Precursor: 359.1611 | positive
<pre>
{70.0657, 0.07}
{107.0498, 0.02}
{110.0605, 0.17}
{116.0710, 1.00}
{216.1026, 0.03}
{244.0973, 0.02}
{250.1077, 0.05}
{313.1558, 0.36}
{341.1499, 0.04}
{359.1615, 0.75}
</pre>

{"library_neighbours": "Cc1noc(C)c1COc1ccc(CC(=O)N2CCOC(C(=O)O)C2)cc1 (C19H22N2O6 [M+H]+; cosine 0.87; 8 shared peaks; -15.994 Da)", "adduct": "[M+H]+", "candidate_formulas": "C19H28ClFOS (+1.3 ppm), C18H27ClO5 (-2.5 ppm), C19H22N2O5 (+2.7 ppm), C14H31ClN2O2S2 (+6.4 ppm), C19H25ClF2O2 (+7.6 ppm); 72 CHNOPSFCl formulas within 10 ppm", "formula": "C19H22N2O5", "fragments": "313.1558 C18H21N2O3+, 116.0710 C5H10NO2+, 110.0605 C6H8NO+", "name": "1-(2-{4-[(3,5-dimethyl-1,2-oxazol-4-yl)methoxy]phenyl}acetyl)pyrrolidine-2-carboxylic acid", "smiles": "Cc1noc(C)c1COc1ccc(CC(=O)N2CCCC2C(=O)O)cc1", "instrument": "Bruker timsTOF Pro 2", "collision_energy": "20 eV", "ccs": "170.7"}
